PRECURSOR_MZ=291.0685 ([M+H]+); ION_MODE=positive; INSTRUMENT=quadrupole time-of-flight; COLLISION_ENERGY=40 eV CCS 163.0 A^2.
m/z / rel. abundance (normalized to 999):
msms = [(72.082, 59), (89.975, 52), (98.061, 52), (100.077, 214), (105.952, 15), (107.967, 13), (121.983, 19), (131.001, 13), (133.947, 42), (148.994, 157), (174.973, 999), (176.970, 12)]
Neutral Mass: 290.0604
Precursor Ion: C10H16ClN4O2S+
Fragments: 174.973 C5H4ClN2OS+; 148.994 C4H6ClN2S+; 100.077 C5H10NO+; 98.061 C5H8NO+; 72.082 C4H10N+
Formula: C10H15ClN4O2S
Rdbe: 5
Groups: amide; urea; aryl chloride
Name: 3-{[(4-chloro-3-methyl-1,2-thiazol-5-yl)carbamoyl]amino}-2,2-dimethylpropanamide
Smiles: Cc1nsc(NC(=O)NCC(C)(C)C(N)=O)c1Cl
